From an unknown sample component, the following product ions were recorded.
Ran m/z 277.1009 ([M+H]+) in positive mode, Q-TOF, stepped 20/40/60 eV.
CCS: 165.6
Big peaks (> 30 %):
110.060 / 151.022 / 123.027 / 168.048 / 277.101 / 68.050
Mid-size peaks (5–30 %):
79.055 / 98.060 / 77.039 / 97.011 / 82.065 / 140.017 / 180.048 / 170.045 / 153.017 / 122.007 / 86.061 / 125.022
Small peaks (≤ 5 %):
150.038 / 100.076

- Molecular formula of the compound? C14H16N2O2S
- Structure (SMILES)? Cc1noc(C)c1CNC(=O)c1sccc1C1CC1
